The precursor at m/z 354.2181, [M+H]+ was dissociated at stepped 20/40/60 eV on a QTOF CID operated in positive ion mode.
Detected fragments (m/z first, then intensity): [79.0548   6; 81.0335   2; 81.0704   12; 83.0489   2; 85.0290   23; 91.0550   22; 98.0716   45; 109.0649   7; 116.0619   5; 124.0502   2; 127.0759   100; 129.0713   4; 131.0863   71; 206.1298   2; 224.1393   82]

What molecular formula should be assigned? C21H27N3O2
Give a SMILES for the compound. Cc1cnn(C2CCCc3ccccc32)c1NC(=O)CCC1CCCO1
